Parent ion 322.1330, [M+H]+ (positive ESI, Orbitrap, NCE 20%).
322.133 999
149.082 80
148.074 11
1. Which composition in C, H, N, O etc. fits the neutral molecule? C14H19N5O2S
2. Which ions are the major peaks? 149.082 C7H9N4+
3. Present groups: sulfonamide; piperazine; pyrazole
4. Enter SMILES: Cc1cc2c(N3CCN(S(=O)(=O)C4CC4)CC3)nccn2n1
5. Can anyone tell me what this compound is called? 1-(cyclopropanesulfonyl)-4-{2-methylpyrazolo[1,5-a]pyrazin-4-yl}piperazine
